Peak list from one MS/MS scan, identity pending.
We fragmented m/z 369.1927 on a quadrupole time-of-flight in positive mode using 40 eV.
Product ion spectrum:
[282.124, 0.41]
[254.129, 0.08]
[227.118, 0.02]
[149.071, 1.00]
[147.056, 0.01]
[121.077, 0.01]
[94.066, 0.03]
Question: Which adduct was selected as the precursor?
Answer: [M+H]+
Question: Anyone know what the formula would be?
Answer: C20H24N4O3
Question: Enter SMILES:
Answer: Cc1ccc(NC(=O)c2ccc(N(C)C)nc2)cc1C(=O)N1CCOCC1
